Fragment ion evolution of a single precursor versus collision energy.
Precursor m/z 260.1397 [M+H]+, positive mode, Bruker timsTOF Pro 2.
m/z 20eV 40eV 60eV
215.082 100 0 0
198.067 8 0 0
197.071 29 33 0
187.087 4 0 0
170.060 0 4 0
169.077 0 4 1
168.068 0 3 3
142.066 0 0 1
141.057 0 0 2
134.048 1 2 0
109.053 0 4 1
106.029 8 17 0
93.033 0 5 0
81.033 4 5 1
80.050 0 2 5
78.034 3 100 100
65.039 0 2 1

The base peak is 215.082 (C12H11N2O2+) when the collision energy is low and 78.034 (C5H4N+) when it is high.
fragments: 215.082 C12H11N2O2+, 197.071 C12H9N2O+, 106.029 C6H4NO+, 78.034 C5H4N+
formula: C14H17N3O2
smiles: CN(C)C(CNC(=O)c1ccccn1)c1ccco1
